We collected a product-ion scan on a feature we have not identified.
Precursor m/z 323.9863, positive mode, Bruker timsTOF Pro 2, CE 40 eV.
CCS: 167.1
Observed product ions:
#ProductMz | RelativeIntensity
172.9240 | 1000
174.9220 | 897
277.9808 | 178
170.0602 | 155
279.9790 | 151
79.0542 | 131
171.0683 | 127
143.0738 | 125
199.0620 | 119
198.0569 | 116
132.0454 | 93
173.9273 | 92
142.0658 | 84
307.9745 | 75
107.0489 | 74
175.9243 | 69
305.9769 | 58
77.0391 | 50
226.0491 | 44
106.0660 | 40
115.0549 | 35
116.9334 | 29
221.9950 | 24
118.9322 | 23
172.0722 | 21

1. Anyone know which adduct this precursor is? [M+H]+
2. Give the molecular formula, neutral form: C13H10BrNO4
3. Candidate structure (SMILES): Cc1ccc(NC(=O)c2ccc(Br)o2)cc1C(=O)O
